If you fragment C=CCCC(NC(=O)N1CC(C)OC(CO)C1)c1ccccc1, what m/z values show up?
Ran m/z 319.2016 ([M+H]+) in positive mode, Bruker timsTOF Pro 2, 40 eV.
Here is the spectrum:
145.102 (7) = C11H13+;
132.103 (28) = C6H14NO2+;
117.070 (5) = C9H9+;
114.092 (9) = C6H12NO+;
91.055 (100) = C7H7+;
88.076 (2) = C4H10NO+;
84.082 (4) = C5H10N+;
72.081 (2) = C4H10N+;
70.066 (5) = C4H8N+
Collision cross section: 176.9
